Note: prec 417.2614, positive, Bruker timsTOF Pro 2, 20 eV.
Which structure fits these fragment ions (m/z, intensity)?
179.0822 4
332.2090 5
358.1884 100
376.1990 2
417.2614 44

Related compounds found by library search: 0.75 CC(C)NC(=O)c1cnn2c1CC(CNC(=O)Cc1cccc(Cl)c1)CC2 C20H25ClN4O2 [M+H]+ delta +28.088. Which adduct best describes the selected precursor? [M+H]+. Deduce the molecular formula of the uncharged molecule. C21H32N6O3. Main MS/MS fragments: 358.1884 C18H24N5O3+; 332.2090 C17H26N5O2+; 179.0822 C9H11N2O2+. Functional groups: amide; pyrazole. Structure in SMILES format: CC(C)NC(=O)c1cnn2c1CC(CNC(=O)CCc1nc(C(C)(C)C)no1)CC2.
